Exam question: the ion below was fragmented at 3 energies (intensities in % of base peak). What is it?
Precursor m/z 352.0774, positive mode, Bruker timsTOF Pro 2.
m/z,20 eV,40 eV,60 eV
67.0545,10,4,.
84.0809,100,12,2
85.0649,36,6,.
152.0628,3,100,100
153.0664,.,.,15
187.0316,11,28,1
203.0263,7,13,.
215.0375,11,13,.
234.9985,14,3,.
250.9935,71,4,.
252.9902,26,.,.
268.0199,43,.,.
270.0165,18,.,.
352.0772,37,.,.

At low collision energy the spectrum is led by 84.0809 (C5H10N+); at high energy, 152.0628 (C12H8+) takes over.
1. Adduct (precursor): [M+H]+
2. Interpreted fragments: 268.0199 C12H11ClNO2S+, 250.9935 C12H8ClO2S+, 234.9985 C12H8ClOS+, 187.0316 C12H8Cl+, 152.0628 C12H8+, 85.0649 C5H9O+, 84.0809 C5H10N+, 67.0545 C5H7+
3. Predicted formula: C17H18ClNO3S
4. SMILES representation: O=S(=O)(NCC1CCCO1)c1ccc(-c2ccc(Cl)cc2)cc1
